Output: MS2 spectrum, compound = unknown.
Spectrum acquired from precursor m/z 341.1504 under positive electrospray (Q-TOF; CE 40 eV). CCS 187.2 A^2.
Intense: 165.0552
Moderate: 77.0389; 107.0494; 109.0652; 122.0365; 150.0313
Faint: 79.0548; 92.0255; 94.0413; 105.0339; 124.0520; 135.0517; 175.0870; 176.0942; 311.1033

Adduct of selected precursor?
[M+H]+
Molecular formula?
C19H20N2O4
Structure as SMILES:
COc1ccc(OC)c(C(=O)Nc2ccc3c(c2)CCC(=O)N3C)c1
